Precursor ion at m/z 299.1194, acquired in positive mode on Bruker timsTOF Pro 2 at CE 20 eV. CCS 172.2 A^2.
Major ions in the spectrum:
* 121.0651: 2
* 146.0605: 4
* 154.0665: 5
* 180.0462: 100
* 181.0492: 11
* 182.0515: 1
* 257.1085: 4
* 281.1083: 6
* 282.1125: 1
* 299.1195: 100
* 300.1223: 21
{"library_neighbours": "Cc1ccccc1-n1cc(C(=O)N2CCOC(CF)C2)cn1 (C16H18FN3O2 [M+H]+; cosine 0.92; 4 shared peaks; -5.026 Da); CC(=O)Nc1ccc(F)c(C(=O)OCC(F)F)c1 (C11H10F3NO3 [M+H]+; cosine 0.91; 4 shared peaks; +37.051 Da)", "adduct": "[M+H-CH3OH]+", "formula": "C18H19FN2O3", "fragments": "281.1083 C17H14FN2O+, 180.0462 C9H7FNO2+, 154.0665 C8H9FNO+", "neutral_losses": "H2O (water) to 281.1083", "smiles": "COC(C)c1cccc(NC(=O)c2cc(NC(C)=O)ccc2F)c1"}
